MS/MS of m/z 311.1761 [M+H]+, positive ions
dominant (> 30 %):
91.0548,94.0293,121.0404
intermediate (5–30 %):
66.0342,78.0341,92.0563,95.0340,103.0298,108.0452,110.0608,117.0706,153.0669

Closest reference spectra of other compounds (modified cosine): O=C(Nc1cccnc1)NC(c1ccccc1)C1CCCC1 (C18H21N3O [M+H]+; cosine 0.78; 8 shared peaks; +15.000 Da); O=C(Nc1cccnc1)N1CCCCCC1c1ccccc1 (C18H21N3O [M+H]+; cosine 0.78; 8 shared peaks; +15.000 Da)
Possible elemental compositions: C13H28Cl2N4 (-0.9 ppm), C10H24FN6O2P (+1.9 ppm), C19H22N2O2 (+2.2 ppm), C16H26ClF3 (+4.2 ppm), C11H27ClN6S (-5.9 ppm); 25 CHNOPSFCl formulas within 10 ppm
Predicted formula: C19H22N2O2
Assigned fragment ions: 121.0404 C6H5N2O+; 110.0608 C6H8NO+; 103.0298 C6H3N2+; 94.0293 C5H4NO+; 91.0548 C7H7+
From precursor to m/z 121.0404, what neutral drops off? C13H18O
Resolved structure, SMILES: Cn1c(C(=O)NC(c2ccccc2)C2CCCC2)cccc1=O
What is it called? N-[cyclopentyl(phenyl)methyl]-1-methyl-6-oxo-1,6-dihydropyridine-2-carboxamide
MS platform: Bruker timsTOF Pro 2
Which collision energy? 60 eV
Collision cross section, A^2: 180.9
